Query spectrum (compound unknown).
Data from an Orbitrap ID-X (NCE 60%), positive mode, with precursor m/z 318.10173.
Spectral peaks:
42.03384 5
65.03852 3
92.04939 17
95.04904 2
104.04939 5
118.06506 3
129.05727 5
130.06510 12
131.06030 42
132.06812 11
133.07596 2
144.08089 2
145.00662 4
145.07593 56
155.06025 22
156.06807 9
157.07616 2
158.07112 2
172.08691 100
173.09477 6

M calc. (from [M+H]+): 318.10173 - 1.0073 = 317.0945 Da
formula_candidates=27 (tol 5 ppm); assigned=C14H15N5O2S; error=-0.6 ppm; rdbe=10
Here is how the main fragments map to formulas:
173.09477 C10H11N3+, loss of C4H5N2O2S
172.08691 C10H10N3+, loss of C4H6N2O2S
156.06807 C10H8N2+, loss of C4H8N3O2S
155.06025 C10H7N2+, loss of C4H9N3O2S
145.07593 C9H9N2+, loss of C5H7N3O2S
Which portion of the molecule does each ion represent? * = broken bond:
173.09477 *Nc1cc(C)nn1-c1ccccc1
172.08691 *Nc1cc(C)nn1-c1ccccc1
156.06807 *c1cc(C)nn1-c1ccccc1
155.06025 *c1cc(C)nn1-c1ccccc1
Identified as Cc1cc(NS(=O)(=O)c2cnn(C)c2)n(-c2ccccc2)n1 (molecular formula C14H15N5O2S).
Positional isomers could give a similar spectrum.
